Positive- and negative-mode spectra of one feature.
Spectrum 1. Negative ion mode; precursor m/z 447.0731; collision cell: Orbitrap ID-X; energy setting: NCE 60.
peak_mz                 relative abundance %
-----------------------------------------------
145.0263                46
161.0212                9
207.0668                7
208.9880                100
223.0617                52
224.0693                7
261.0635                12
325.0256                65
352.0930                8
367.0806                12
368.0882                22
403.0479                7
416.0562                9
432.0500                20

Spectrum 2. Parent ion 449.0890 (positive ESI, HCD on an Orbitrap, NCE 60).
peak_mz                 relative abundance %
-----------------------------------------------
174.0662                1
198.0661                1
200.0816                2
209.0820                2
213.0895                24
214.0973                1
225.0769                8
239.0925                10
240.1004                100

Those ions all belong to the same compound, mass 448.0804 from 447.0731 as [M-H]-, 448.0817 from 449.0890 as [M+H]+.
Q: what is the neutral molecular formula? C20H15F3N4O3S
Interpreted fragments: from the [M+H]+ precursor, 239.0925 C13H11N4O+, 225.0769 C12H9N4O+
Which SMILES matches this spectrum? O=S(=O)(Nc1ccc(-c2cn3nc(OC)ccc3n2)cc1)c1cccc(C(F)(F)F)c1
